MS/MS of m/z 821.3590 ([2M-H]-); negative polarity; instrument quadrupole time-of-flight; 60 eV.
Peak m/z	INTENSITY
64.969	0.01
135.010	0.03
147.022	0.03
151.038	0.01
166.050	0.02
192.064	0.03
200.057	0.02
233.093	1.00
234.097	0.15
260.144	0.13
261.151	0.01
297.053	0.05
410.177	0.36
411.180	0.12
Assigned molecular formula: C19H29N3O5S
Annotated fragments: 260.144 C11H22N3O2S-; 233.093 C12H13N2O3-
How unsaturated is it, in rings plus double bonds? 7
Substructures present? amide, phenol, methoxy, sulfonamide, benzene ring, piperazine
SMILES: COc1ccc(C(=O)N2CCN(S(=O)(=O)N(C)C3CCCCC3)CC2)c(O)c1
